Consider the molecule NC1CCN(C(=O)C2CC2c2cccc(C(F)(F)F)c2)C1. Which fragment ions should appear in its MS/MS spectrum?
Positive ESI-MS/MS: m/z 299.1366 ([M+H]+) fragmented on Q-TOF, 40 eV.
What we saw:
193.047/100 C11H7F2O+; 195.043/71 C11H6F3+; 144.058/68 C10H8O+; 165.052/61; 213.053/32 C11H8F3O+; 185.059/29 C10H8F3+;
223.049/22; 87.092/18 C4H11N2+; 127.055/11; 116.063/10; 145.046/9; 159.043/6 C8H6F3+
CCS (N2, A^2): 170.2
